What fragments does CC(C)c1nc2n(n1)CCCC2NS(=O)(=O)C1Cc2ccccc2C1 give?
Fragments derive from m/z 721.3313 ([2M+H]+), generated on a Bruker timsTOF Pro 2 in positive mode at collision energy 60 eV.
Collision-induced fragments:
115.056:38  117.068:55(C9H9+)  164.120:999(C9H14N3+)  165.104:27  165.127:49  181.145:236(C9H17N4+)  203.130:38  245.112:33
